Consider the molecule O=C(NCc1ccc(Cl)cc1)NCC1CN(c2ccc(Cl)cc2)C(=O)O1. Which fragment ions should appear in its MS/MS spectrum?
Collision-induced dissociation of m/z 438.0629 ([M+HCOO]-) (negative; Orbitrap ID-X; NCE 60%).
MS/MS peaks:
MZ | 41.9980 | 44.9977 | 125.0157 | 126.0109 | 150.0108 | 165.0217 | 179.0374 | 180.0213 | 181.0530
rel. int. | 64 | 62 | 15 | 100 | 12 | 6 | 3 | 13 | 86
assignment | CNO- | CHO2- | C7H6Cl- | C6H5ClN- | - | - | C9H8ClN2- | C9H7ClNO- | C9H10ClN2-
